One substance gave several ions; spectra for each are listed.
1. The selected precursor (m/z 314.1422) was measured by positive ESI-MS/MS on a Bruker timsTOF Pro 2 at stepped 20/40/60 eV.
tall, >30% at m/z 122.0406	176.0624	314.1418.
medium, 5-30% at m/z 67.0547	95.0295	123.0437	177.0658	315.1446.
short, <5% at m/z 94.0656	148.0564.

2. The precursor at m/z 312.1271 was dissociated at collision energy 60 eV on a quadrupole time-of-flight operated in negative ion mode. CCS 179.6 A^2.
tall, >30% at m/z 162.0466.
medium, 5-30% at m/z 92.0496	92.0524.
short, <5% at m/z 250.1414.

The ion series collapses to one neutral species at 313.1349 from 314.1422 as [M+H]+, 313.1344 from 312.1271 as [M-H]-.
- Formula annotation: C16H16FN5O
- Identify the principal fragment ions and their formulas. from the [M+H]+ precursor, 176.0624 C9H7FN3+; 95.0295 C6H4F+; 67.0547 C5H7+
- Which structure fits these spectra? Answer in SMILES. N#CC1(C(=O)NCc2nc(-c3ccc(F)cc3)n[nH]2)CCCC1
